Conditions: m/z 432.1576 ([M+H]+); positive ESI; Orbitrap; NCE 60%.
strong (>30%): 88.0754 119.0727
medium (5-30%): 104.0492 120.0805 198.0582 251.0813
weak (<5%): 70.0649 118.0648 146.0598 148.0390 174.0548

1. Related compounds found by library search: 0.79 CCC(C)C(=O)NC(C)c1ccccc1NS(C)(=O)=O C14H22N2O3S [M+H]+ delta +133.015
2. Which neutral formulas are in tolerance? C21H25N3O5S (-2.7 ppm), C17H27ClN5O4P (+3.3 ppm), C12H24F6N5O3P (-4.1 ppm); 93 CHNOPSFCl formulas within 5 ppm
3. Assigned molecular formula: C21H25N3O5S
4. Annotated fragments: 198.0582 C9H12NO2S+; 120.0805 C8H10N+; 119.0727 C8H9N+; 104.0492 C7H6N+; 88.0754 C4H10NO+
5. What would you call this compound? 2-[(methylsulfonyl)anilino]-N-[2-(4-morpholinylcarbonyl)phenyl]propanamide
6. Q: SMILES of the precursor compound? CC(C(=O)Nc1ccccc1C(=O)N1CCOCC1)N(c1ccccc1)S(C)(=O)=O
